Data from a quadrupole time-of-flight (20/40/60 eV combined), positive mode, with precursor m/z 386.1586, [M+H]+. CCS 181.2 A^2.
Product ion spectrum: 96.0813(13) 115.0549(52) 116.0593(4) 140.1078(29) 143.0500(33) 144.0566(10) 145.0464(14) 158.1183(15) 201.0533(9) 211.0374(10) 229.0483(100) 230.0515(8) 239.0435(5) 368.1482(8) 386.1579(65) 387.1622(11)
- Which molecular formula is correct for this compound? C19H22F3NO4
- Which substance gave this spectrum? 3-(1-{2-[2-(trifluoromethoxy)phenyl]cyclopropanecarbonyl}piperidin-3-yl)propanoic acid
- Structure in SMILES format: O=C(O)CCC1CCCN(C(=O)C2CC2c2ccccc2OC(F)(F)F)C1
